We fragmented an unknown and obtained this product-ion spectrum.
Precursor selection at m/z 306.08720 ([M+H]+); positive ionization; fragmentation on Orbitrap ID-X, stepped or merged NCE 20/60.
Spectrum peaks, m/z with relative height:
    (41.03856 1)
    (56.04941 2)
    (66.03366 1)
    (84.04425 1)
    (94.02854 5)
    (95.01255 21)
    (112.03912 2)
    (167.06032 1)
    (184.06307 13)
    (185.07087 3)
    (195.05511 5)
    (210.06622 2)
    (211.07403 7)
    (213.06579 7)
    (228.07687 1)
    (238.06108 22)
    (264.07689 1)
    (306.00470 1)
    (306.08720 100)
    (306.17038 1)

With [M+H]+ as the ion type, we get M = 306.08720 - 1.0073 = 305.0799.
Mass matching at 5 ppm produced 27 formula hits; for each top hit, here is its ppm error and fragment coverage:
C17H11N3O3 -0.4 ppm, 100%
C8H13FN7O3P -0.7 ppm, 100%
C9H13ClFN7O2 -1.3 ppm, 100%
C11H12N7O2P +3.0 ppm, 100%
C10H8FN9O2 +4.7 ppm, 100%
Fragment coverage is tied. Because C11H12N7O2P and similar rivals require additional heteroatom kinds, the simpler C17H11N3O3 is chosen (-0.4 ppm; RDBE 14).
Explaining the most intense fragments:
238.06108 C13H8N3O2+, loss of C4H4O
211.07403 C12H9N3O+, loss of C5H3O2
195.05511 C12H7N2O+, loss of C5H5NO2
95.01255 C5H3O2+, loss of C12H9N3O
94.02854 C5H4NO+, loss of C12H8N2O2
Substructures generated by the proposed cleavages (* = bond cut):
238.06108 *C(=O)Nc1cccc(-c2nc3ncccc3o2)c1
211.07403 *Nc1cccc(-c2nc3ncccc3o2)c1
195.05511 *c1cccc(-c2nc3ncccc3o2)c1
95.01255 *C(=O)c1ccco1
The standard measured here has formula C17H11N3O3 and structure O=C(Nc1cccc(-c2nc3ncccc3o2)c1)c1ccco1.
